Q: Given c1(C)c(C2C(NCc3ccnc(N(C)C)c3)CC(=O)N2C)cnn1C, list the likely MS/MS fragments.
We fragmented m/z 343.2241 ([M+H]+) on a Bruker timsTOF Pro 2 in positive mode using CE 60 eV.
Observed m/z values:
80.0500 (311), 92.0499 (381), 94.0657 (468), 106.0657 (648), 107.0730 (350), 109.0765 (999), 119.0608 (361), 120.0688 (848), 121.0762 (685), 123.0921 (803), 133.0767 (916), 135.0798 (340), 135.0924 (355), 136.0999 (834), 150.1032 (509)
